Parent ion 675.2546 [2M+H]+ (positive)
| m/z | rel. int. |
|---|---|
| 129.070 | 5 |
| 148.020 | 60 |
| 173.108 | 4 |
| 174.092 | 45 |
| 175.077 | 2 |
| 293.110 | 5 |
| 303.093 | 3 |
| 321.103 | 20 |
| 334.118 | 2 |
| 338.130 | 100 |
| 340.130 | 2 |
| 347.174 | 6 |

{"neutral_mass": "337.1227", "formula": "C19H16FN3O2", "fragments": "338.130 C19H17FN3O2+, 321.103 C19H14FN2O2+, 129.070 C10H9+", "groups": "amide; lactam; nitrile; benzene ring; aryl fluoride", "smiles": "N#Cc1ccc(F)c(C(=O)NC2CCC(=O)NC2c2ccccc2)c1", "instrument": "Bruker timsTOF Pro 2", "collision_energy": "stepped 20/40/60 eV", "ccs": "252.1"}
